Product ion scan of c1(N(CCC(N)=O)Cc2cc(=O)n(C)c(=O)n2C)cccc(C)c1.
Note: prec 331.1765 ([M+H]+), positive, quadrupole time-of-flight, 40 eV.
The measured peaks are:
119.074 109
120.082 999
125.072 120
139.088 336
141.067 157
153.067 179
178.110 96
184.076 101
187.123 96
213.103 84
215.118 217
272.138 167
